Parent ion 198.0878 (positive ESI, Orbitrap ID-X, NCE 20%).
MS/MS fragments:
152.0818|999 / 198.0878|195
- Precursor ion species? [M+H]+
- Candidate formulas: C8H11N3O3 (+2.4 ppm), C5H12FN3O4 (-3.4 ppm), C6H13F2N3S (+3.5 ppm)
- Formula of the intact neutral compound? C8H11N3O3
- Determine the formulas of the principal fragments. 152.0818 C7H10N3O+
- Propose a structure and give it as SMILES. O=C(O)Cn1nc2n(c1=O)CCCC2
